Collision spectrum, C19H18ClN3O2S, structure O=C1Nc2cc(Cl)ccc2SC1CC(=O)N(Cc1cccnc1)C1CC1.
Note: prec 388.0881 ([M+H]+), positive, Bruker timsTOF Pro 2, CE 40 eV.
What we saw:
92.050; 10 = C6H6N+ / 94.066; 4 = C6H8N+ / 132.081; 6 = C9H10N+ / 149.108; 17 = C9H13N2+ /
169.983; 20 = C7H5ClNS+ / 183.999; 4 = C8H7ClNS+ / 197.978; 100 = C8H5ClNOS+ / 211.993; 5 = C9H7ClNOS+ /
221.978; 14 = C10H5ClNOS+ / 239.988; 8 = C10H7ClNO2S+
